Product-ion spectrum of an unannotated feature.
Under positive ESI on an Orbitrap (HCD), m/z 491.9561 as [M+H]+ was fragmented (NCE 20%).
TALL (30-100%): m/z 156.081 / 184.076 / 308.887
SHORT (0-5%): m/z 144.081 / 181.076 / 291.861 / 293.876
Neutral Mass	490.9480
Formula	C19H15Br2N3O3
Rdbe	13
Groups	amide; phenol; aniline nitrogen; benzene ring; aryl bromide
Smiles	O=C(CNc1ccc2ccccc2c1)NN=Cc1cc(Br)c(O)c(Br)c1O
Name	Glycine, N-2-naphthalenyl-, 2-[(3,5-dibromo-2,4-dihydroxyphenyl)methylene]hydrazide
